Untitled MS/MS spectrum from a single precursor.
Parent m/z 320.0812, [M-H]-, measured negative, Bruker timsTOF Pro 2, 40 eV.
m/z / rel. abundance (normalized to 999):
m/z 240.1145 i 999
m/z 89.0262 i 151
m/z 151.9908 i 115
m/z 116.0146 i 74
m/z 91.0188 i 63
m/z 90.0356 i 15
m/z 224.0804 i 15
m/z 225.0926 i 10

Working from [M-H]-: M = 320.0812 + 1.0073 = 321.0885 Da.
Of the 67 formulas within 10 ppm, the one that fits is C15H16ClN3O3 (+1.4 ppm, RDBE 9).
Formulas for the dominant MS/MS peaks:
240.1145 C14H14N3O-, loss of CHClO2
151.9908 C7H3ClNO-, loss of C8H12N2O2
116.0146 C7H2NO-, loss of C8H13ClN2O2
91.0188 C6H3O-, loss of C9H12ClN3O2
Putative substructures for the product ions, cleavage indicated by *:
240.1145 *c1cc(*)cc(NC(=O)c2cc(C(C)C)nn2C)c1
Formula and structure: C15H16ClN3O3; CC(C)c1cc(C(=O)Nc2cc(Cl)cc(C(=O)O)c2)n(C)n1
